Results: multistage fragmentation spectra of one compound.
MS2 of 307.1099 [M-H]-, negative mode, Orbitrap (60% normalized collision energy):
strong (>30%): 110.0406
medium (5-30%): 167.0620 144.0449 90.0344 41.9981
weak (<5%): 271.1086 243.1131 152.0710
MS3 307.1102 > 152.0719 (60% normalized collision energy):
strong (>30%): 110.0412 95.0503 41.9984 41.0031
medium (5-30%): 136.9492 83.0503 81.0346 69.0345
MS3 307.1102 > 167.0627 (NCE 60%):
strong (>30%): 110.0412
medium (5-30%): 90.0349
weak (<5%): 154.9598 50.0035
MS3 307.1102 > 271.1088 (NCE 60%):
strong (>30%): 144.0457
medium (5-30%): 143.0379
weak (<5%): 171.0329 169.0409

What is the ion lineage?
C15H16FN2O4- -(C7H6FNO2)-> C8H10NO2-
C15H16FN2O4- -(C7H8O3)-> C8H8FN2O-
C15H16FN2O4- -(FHO)-> C15H15N2O3-
{"formula": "C15H17FN2O4", "smiles": "O=C(CN1CCCCCC1=O)Nc1ccc(F)c(C(=O)O)c1"}
